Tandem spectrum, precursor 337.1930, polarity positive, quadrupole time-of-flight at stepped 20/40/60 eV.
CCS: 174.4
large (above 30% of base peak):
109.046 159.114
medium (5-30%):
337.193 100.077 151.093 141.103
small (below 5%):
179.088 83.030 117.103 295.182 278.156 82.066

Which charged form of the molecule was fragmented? [M+H]+. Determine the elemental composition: C18H25FN2O3. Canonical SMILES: CC(=O)NCC1CN(C(=O)C(C)CCc2ccccc2F)CCO1.
